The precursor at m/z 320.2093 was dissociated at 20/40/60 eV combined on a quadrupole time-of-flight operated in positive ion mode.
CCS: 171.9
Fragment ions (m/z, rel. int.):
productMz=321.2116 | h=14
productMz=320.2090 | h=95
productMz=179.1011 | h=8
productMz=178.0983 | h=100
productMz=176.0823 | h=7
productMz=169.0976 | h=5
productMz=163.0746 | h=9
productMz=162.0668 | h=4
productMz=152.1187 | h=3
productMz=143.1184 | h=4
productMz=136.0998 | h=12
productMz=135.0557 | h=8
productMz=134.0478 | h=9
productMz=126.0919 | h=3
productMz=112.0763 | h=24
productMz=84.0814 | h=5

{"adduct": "[M+H]+", "formula": "C16H25N5O2", "smiles": "CNC(=O)C1CCN(C(=O)NCc2ccnc(N(C)C)c2)CC1"}
